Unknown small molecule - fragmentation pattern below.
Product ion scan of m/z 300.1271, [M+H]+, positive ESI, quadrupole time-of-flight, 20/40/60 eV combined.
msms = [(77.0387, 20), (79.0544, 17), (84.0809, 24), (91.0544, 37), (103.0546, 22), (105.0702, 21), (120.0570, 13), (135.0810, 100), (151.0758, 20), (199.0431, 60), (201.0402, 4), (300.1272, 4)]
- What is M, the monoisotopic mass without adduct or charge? 299.1191
- Formula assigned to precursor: C14H22NO4S+
- Annotate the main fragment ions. 199.0431 C9H11O3S+, 135.0810 C9H11O+, 91.0544 C7H7+
- State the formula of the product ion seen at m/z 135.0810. C9H11O+
- The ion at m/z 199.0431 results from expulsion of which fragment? C5H11NO
- Telltale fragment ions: 77.0387 = phenyl
- Deduce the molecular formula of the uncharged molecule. C14H21NO4S
- Unsaturation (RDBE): 5
- Which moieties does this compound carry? methoxy, sulfonamide, benzene ring
- Identify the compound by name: 4-methoxy-2,5-dimethyl-N-[(oxolan-2-yl)methyl]benzene-1-sulfonamide
- Translate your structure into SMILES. c1c(C)c(S(=O)(=O)NCC2CCCO2)cc(C)c1OC
